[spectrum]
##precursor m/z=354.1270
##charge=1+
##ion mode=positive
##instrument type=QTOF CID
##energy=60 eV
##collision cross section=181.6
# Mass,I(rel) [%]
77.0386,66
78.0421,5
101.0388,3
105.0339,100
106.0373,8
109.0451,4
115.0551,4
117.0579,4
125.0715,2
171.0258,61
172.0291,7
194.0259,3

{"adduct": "[M+H]+", "formula": "C16H17F2N3O4", "groups": "tertiary amine; benzene ring; morpholine", "smiles": "CCc1nnc(C2CN(Cc3cccc4c3OC(F)(F)O4)CCO2)o1"}
